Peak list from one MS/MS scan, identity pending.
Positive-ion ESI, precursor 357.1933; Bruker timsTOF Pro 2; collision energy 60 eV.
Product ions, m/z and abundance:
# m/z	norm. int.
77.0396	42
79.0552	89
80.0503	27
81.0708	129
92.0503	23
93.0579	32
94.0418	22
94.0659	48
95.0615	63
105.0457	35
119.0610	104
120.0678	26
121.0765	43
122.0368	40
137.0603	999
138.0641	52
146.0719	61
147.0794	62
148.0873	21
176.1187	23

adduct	[M+H]+
precursor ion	C19H25N4O3+
fragments	137.0603 C8H9O2+; 119.0610 C7H7N2+; 95.0615 C5H7N2+; 81.0708 C6H9+; 79.0552 C6H7+
formula	C19H24N4O3
smiles	CCc1oc(C(=O)NC2CC(=O)N(C3CC3)C2c2ccnn2C)cc1C
